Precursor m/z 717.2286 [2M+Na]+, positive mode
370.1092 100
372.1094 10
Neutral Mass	347.1191
Formula	C18H21NO4S
Fragments	370.1092 C18H21NNaO4S+
Instrument	Bruker timsTOF Pro 2
Collision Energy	40 eV
Ccs	257.4
